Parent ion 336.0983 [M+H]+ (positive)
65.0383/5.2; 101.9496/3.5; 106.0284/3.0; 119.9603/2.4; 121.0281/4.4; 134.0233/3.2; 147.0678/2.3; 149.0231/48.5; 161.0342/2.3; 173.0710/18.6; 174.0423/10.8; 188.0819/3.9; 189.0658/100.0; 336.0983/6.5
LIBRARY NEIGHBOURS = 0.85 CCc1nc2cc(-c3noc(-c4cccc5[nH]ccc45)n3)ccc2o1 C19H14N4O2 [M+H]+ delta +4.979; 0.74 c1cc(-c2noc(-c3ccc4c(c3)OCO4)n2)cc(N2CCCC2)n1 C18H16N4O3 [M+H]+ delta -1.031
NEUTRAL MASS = 335.0906
FORMULA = C18H13N3O4
SMILES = CCc1nc2cc(-c3noc(-c4ccc5c(c4)OCO5)n3)ccc2o1
NAME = 5-[5-(2H-1,3-BENZODIOXOL-5-YL)-1,2,4-OXADIAZOL-3-YL]-2-ETHYL-1,3-BENZOXAZOLE
INSTRUMENT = Orbitrap ID-X
COLLISION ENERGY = 60% (normalized)
